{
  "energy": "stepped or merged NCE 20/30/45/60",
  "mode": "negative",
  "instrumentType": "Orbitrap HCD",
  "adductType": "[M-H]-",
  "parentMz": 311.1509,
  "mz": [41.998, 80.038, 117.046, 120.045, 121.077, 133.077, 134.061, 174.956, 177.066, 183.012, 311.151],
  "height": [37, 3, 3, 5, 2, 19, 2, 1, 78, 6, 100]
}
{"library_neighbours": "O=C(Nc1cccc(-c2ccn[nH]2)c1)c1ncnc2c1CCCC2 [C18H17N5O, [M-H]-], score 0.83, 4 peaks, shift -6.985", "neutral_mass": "312.1586", "formula": "C17H20N4O2", "diagnostic_ions": "41.998 = cyanate", "smiles": "CNC(=O)c1cccc(C(=O)N2CCCCC2c2ccn[nH]2)c1"}
